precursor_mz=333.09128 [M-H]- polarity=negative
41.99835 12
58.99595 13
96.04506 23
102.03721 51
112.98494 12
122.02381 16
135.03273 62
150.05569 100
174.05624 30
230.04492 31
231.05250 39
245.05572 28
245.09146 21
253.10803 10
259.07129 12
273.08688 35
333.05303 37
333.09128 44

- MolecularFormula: C16H18N2O4S
- Do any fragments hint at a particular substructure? 41.99835 = cyanate
- What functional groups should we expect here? ester; imide; methoxy; tertiary amine; thioether; benzene ring
- In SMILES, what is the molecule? COC(=O)c1ccc(N2C(=O)CC(N3CCSCC3)C2=O)cc1
- Instrument: Orbitrap ID-X
- Collision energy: NCE 20/30/60 merged
